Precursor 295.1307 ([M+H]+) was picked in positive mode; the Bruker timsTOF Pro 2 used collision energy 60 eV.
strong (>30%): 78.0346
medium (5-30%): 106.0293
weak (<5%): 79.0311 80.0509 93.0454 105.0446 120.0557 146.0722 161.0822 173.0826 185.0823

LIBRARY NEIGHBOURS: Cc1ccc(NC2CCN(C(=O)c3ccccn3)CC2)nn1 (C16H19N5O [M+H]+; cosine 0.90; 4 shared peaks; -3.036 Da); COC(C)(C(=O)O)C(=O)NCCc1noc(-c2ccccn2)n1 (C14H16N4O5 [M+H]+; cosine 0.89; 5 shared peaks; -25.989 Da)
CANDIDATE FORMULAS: C13H23ClO5 (+0.1 ppm), C17H17F3O (+0.9 ppm), C15H14N6O (+1.7 ppm), C13H19N4O2P (-3.9 ppm), C11H20ClFN4O2 (-8.4 ppm); 33 CHNOPSFCl formulas within 10 ppm
FORMULA: C15H14N6O
GROUPS: amide; pyridine; pyrazole
SMILES: Cc1ccc(-n2nc(C)cc2NC(=O)c2cccnc2)nn1
